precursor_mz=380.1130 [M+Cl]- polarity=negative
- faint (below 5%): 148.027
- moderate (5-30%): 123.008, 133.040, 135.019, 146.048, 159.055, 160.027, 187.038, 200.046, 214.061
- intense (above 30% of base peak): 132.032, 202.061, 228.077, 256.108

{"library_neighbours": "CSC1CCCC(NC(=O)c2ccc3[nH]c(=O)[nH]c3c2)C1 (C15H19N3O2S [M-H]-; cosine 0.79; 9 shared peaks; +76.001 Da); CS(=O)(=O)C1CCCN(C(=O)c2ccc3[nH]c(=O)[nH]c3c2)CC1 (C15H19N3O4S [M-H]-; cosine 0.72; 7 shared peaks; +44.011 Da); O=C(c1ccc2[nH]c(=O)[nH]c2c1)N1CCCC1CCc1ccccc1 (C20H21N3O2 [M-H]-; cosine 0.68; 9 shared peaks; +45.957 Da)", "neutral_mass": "345.1437", "candidate_formulas": "C16H19N5O4 (-0.3 ppm), C16H27NO3S2 (+1.1 ppm), C12H23F3N3O3P (+2.0 ppm), C10H25Cl2N7O2 (-3.1 ppm), C13H26ClF2N3OS (-5.0 ppm); 29 CHNOPSFCl formulas within 5 ppm", "formula": "C16H19N5O4", "groups": "carboxylic acid, amide, methoxy, benzene ring", "smiles": "C1CC(NC(=O)c2ccc(OC)c(-n3cnnn3)c2)CCC1C(=O)O", "instrument": "Orbitrap ID-X", "collision_energy": "NCE 60"}
